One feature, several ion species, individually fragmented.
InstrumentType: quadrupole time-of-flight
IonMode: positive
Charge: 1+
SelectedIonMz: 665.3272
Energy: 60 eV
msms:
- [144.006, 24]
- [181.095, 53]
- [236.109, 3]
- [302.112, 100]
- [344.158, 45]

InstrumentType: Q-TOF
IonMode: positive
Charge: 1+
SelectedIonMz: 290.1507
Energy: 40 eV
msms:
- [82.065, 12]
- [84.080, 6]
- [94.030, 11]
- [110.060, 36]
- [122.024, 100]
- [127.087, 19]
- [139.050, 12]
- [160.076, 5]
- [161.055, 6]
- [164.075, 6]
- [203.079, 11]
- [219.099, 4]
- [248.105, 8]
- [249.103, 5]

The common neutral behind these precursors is 321.1690 from 665.3272 as [2M+Na]+; 321.1696 from 290.1507 as [M+H-CH3OH]+.
1. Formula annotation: C16H23N3O4
2. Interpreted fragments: from the [2M+Na]+ precursor, 344.158 C16H23N3NaO4+; 302.112 C13H17N3NaO4+; 181.095 C7H14N2NaO2+; 144.006 C6H3NNaO2+
3. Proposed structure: COCC1(C(N)=O)CCCN1C(=O)c1cccnc1OC(C)C
4. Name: 2-(methoxymethyl)-1-[2-(propan-2-yloxy)pyridine-3-carbonyl]pyrrolidine-2-carboxamide
